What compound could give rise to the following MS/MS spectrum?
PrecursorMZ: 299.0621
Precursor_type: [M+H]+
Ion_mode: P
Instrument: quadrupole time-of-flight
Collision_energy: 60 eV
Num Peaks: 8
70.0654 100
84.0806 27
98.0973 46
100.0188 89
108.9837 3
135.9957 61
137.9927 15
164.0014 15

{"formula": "C13H15ClN2O2S", "smiles": "N#Cc1ccc(S(=O)(=O)N2CCCCCC2)cc1Cl"}
